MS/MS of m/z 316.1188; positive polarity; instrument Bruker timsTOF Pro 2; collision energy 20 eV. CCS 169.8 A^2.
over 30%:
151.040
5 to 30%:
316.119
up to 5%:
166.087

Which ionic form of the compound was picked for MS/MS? [M+H]+. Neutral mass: 315.1107. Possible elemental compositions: C17H17NO5 (+2.7 ppm), C9H22ClN5O3S (-5.3 ppm), C12H15F2N5O3 (-8.8 ppm), C11H22ClNO7 (+9.7 ppm); 42 CHNOPSFCl formulas within 10 ppm. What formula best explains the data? C17H17NO5. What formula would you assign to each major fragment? 151.040 C8H7O3+. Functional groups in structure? amide, phenol, methoxy, benzene ring. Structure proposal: O1c2ccccc2OCC1CNC(=O)c1ccc(OC)cc1O. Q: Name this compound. N-[(2,3-dihydro-1,4-benzodioxin-2-yl)methyl]-2-hydroxy-4-methoxybenzamide.
